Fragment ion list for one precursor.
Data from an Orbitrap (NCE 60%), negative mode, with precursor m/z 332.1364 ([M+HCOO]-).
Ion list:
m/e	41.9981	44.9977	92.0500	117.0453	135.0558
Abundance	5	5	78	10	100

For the [M+HCOO]- case the neutral comes to 332.1364 - 44.9982 = 287.1382 Da.
There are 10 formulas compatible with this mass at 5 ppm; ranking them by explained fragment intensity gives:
C14H17N5O2 -0.1 ppm, 100%
C9H18ClN9 +2.9 ppm, 100%
C11H18FN5O3 -4.1 ppm, 100%
C13H21NO6 +4.6 ppm, 45%
Fragment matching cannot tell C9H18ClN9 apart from C14H17N5O2; the correct formula is C14H17N5O2 (-0.1 ppm, RDBE 9).
Proposed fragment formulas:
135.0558 C7H7N2O-, loss of C8H11N3O3
117.0453 C7H5N2-, loss of C8H13N3O4
92.0500 C6H6N-, loss of C9H12N4O4
41.9981 CNO-, loss of C14H18N4O3; cyanate
Output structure C(=O)(NCc1cc(C)nn1C)Nc1ccc(C(N)=O)cc1, formula C14H17N5O2.
